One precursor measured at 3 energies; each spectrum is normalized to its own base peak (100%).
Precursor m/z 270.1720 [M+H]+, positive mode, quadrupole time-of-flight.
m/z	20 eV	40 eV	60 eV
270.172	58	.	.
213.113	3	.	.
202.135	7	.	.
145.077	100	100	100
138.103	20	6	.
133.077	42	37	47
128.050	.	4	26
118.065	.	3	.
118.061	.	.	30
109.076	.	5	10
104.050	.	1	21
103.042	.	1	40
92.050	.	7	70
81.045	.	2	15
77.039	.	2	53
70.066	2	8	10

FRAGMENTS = 145.077 C9H9N2+; 138.103 C7H12N3+; 133.077 C8H9N2+; 128.050 C9H6N+; 109.076 C6H9N2+; 92.050 C6H6N+; 81.045 C4H5N2+; 77.039 C6H5+
FORMULA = C15H19N5
SMILES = CC(Cn1cccn1)NCc1nc2ccccc2n1C
